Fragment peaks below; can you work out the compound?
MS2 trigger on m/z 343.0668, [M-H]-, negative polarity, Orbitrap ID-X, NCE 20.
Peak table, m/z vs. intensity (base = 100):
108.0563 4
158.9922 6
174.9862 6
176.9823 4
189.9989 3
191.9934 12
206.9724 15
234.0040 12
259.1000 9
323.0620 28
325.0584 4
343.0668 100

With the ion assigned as [M-H]-, the free molecule has mass 343.0668 + 1.0073 = 344.0741.
There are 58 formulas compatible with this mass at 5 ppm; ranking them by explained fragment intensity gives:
C8H15ClF2N8OS -1.6 ppm, 100%
C13H14F2N4O3S -4.0 ppm, 100%
C16H13FN4O2S -0.7 ppm, 78%
C10H12F4N4O5 -0.9 ppm, 62%
C10H13ClN8O4 -2.2 ppm, 56%
Candidate C13H14F2N4O3S preferred (-4.0 ppm, RDBE 8); candidates such as C8H15ClF2N8OS achieve the same coverage only with more heteroatom kinds.
Candidate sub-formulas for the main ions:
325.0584 C13H11F2N4O2S-, loss of water (H2O)
323.0620 C13H12FN4O3S-, loss of hydrogen fluoride (FH)
234.0040 C8H6F2NO3S-, loss of C5H7N3
191.9934 C6H4F2NO2S-, loss of C7H9N3O
176.9823 C6H3F2O2S-, loss of C7H10N4O
158.9922 C6H4FO2S-, loss of C7H9FN4O
108.0563 C5H6N3-, loss of C8H7F2NO3S
Verdict: 2,4-difluoro-N-{[(2R,5S)-5-(1H-1,2,4-triazol-5-yl)oxolan-2-yl]methyl}benzene-1-sulfonamide, formula C13H14F2N4O3S, SMILES O=S(=O)(NCC1CCC(c2ncn[nH]2)O1)c1ccc(F)cc1F.
